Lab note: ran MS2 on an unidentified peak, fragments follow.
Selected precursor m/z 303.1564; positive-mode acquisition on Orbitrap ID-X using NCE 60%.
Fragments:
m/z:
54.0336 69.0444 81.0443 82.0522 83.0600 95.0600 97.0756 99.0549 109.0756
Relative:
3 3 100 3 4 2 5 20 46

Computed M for [M+H]+: 303.1564 - 1.0073 = 302.1491
We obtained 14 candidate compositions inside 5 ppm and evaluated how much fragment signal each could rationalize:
C14H18N6O2 0.0 ppm, 100%
C14H26N2OS2 +1.5 ppm, 100%
C11H19FN6O3 -3.8 ppm, 100%
C13H22N2O6 +4.4 ppm, 100%
Same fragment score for C14H18N6O2 and C13H22N2O6; reported formula C14H18N6O2 (error 0.0 ppm, RDBE 9).
Interpretation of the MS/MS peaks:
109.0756 C6H9N2+, loss of C8H10N4O2
97.0756 C5H9N2+, loss of C9H10N4O2
83.0600 C4H7N2+, loss of C10H12N4O2
81.0443 C4H5N2+, loss of C10H14N4O2
69.0444 C3H5N2+, loss of C11H14N4O2
These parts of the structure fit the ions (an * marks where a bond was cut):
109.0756 *Cc1ccnn1CC
97.0756 *c1ccnn1CC
69.0444 *c1ccnn1*
So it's CCn1nccc1CN(CCO)c1ncnc2onc(C)c12, which fits C14H18N6O2.
